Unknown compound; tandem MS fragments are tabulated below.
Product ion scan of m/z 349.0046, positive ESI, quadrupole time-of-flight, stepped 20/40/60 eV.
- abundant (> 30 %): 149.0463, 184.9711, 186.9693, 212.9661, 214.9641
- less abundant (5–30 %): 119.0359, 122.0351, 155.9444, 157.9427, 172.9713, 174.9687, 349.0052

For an [M+H]+ ion, the uncharged species has mass 349.0046 - 1.0073 = 347.9973 Da.
Elemental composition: C12H9BrN6O2, +0.8 ppm, RDBE 11.
How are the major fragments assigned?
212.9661 C7H6BrN2O+, loss of C5H4N4O
184.9711 C6H6BrN2+, loss of C6H4N4O2
155.9444 C5H3BrN+, loss of C7H7N5O2
149.0463 C6H5N4O+, loss of C6H5BrN2O
119.0359 C5H3N4+, loss of C7H7BrN2O2
Substructures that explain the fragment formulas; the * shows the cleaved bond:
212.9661 *CC(=O)Nc1ccc(Br)cn1
155.9444 *c1ccc(Br)cn1
149.0463 *Cn1[nH]cc2c(=O)ncnc1-2
The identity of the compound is O=C(Cn1[nH]cc2c(=O)ncnc1-2)Nc1ccc(Br)cn1, formula C12H9BrN6O2.
